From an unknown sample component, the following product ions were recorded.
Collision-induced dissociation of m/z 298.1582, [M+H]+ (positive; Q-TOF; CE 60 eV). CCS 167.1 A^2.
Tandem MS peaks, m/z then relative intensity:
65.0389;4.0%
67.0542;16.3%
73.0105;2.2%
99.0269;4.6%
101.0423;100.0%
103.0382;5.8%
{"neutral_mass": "297.1511", "fragments": "101.0423 C5H9S+, 99.0269 C5H7S+, 67.0542 C5H7+, 65.0389 C5H5+", "formula": "C14H23N3O2S", "smiles": "O1CCC(C(NC2CCCSC2)c2nc(C)no2)CC1"}
